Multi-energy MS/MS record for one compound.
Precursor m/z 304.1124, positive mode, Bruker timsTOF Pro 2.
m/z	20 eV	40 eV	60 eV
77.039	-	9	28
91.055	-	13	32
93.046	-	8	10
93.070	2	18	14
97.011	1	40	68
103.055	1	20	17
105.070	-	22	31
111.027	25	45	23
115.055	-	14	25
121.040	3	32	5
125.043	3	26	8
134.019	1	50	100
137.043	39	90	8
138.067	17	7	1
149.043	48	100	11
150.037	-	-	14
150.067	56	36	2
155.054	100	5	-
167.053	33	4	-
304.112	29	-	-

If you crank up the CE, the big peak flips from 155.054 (C8H11OS+) to 134.019 (C8H6S+).
Ionized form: [M+H]+. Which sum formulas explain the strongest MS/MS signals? 167.053 C9H11OS+; 155.054 C8H11OS+; 150.067 C7H8N3O+; 150.037 C8H8NS+; 149.043 C9H9S+; 138.067 C6H8N3O+; 137.043 C8H9S+; 134.019 C8H6S+. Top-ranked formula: C15H17N3O2S. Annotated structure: Cc1ccc(C(=O)NCC2(C)OCCc3sccc32)nn1.
